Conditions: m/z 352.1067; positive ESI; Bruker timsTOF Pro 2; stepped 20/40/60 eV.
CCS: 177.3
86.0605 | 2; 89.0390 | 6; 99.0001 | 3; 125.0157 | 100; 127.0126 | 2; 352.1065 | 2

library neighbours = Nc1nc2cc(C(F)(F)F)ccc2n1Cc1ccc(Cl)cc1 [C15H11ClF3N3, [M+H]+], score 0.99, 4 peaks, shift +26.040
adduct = [M+H]+
formula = C16H18ClN3O4
rdbe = 9
smiles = Cc1noc(C2CC(O)CN2C(=O)COCc2ccccc2Cl)n1
